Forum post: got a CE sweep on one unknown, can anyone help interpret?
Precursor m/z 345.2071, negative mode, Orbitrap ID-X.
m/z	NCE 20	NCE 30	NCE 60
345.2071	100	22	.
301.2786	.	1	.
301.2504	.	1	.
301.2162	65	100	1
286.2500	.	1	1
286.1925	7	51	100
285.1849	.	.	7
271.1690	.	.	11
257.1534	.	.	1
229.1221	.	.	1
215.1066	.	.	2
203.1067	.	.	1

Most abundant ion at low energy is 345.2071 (C21H29O4-); at high energy it is 286.1925 (C19H26O2-).
Adduct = [M-H]-
Fragments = 301.2162 C20H29O2-; 286.1925 C19H26O2-; 271.1690 C18H23O2-
Formula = C21H30O4
Class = Prenol lipids / Diterpenoids
Np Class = Terpenoids; Diterpenoids; Abietane diterpenoids
Smiles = COc1c(C(C)C)cc2c(c1O)C1(C(=O)O)CCCC(C)(C)C1CC2
Name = 12-O-Methylcarnosic acid
Main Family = Lamiaceae
